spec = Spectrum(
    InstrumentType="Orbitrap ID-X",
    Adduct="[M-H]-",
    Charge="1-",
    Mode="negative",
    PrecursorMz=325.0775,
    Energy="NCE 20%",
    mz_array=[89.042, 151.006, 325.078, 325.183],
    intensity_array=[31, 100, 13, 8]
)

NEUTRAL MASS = 326.0853
FORMULA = C14H19ClN2O3Si
SMILES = C[Si](C)(C)CCOCn1ccc2c(Cl)c(C(=O)O)cnc21
